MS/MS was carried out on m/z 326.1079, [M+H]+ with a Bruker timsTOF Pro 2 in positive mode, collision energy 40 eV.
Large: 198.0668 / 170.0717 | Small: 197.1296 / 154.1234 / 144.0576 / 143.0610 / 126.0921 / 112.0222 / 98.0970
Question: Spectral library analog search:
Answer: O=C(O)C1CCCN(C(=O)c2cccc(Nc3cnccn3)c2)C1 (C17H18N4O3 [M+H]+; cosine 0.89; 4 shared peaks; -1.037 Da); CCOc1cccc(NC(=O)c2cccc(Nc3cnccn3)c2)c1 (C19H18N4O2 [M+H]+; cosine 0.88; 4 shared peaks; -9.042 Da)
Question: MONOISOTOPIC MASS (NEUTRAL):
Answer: 325.0997
Question: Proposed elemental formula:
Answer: C16H15N5OS
Question: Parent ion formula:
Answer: C16H16N5OS+
Question: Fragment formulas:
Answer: 198.0668 C11H8N3O+, 170.0717 C10H8N3+
Question: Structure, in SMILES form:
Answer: Cc1csc(CNC(=O)c2cccc(Nc3ncccn3)c2)n1
